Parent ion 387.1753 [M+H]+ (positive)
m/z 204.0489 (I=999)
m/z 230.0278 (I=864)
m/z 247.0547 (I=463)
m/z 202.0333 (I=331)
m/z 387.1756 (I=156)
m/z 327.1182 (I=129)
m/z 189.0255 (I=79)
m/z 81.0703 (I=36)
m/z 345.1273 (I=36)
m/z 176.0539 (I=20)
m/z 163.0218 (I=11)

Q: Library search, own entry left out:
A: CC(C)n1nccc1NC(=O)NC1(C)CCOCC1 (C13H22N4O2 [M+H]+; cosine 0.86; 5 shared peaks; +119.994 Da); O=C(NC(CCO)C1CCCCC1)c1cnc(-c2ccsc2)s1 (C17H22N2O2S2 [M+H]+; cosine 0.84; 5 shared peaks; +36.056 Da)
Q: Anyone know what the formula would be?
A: C21H26N2O3S
Q: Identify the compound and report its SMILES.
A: CC(C)OC1CCC(NC(=O)c2cnc(-c3ccc4c(c3)CCO4)s2)CC1
Q: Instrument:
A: Bruker timsTOF Pro 2
Q: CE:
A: 40 eV
